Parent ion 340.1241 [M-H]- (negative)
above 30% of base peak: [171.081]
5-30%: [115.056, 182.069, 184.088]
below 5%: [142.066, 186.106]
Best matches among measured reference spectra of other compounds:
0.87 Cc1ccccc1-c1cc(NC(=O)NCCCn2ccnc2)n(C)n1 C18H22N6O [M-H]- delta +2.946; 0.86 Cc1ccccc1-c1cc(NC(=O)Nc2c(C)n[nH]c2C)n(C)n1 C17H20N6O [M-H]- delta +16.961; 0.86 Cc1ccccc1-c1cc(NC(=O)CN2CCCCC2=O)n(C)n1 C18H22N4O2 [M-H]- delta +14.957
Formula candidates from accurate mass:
C17H19N5OS (+1.0 ppm), C15H24N3O2PS (-3.8 ppm), C13H19N5O6 (-6.3 ppm); 54 CHNOPSFCl formulas within 10 ppm
What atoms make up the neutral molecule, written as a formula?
C17H19N5OS
Fragment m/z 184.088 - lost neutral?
C6H8N2OS
double_bond_equivalents:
11
Putative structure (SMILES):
Cc1csc(CNC(=O)Nc2cc(-c3ccccc3C)nn2C)n1
What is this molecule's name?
3-[(4-methyl-1,3-thiazol-2-yl)methyl]-1-[1-methyl-3-(2-methylphenyl)-1H-pyrazol-5-yl]urea
Instrument:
Bruker timsTOF Pro 2
Collision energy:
60 eV
Collision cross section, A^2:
203.4
